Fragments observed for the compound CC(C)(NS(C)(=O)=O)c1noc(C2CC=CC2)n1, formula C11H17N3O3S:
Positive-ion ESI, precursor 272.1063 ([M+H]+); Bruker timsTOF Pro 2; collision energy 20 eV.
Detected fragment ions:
67.055 | 104 "C5H7+"; 83.061 | 22 "C4H7N2+"; 95.050 | 95; 136.043 | 163 "C4H10NO2S+"; 177.103 | 999 "C10H13N2O+"
